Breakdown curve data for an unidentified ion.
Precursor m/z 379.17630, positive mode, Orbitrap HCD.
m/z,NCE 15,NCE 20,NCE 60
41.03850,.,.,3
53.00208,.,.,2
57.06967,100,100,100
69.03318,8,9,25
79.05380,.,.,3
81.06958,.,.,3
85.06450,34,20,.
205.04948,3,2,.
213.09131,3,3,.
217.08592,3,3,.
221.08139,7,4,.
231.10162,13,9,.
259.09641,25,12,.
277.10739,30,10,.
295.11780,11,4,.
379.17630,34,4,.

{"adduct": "[M+H]+", "fragments": "295.11780 C15H19O6+, 277.10739 C15H17O5+, 259.09641 C15H15O4+, 231.10162 C14H15O3+, 85.06450 C5H9O+, 69.03318 C4H5O+, 57.06967 C4H9+", "formula": "C20H26O7", "smiles": "C=C1C(=O)OC2C1CC(=O)C(C)C(O)(C(=O)C=CC)C2OC(=O)C(C)CC", "reported_from": "Ratibida columnifera"}
